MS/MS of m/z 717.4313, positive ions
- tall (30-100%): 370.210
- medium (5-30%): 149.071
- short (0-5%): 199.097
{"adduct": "[2M+Na]+", "formula": "C19H29N3O3", "fragments": "370.210 C19H29N3NaO3+; 149.071 C8H9N2O+", "name": "2-(methoxymethyl)-N-methyl-1-({methyl[(2-methylphenyl)methyl]carbamoyl}methyl)pyrrolidine-2-carboxamide", "smiles": "CNC(=O)C1(COC)CCCN1CC(=O)N(C)Cc1ccccc1C", "instrument": "Bruker timsTOF Pro 2", "collision_energy": "60 eV", "ccs": "269.3"}
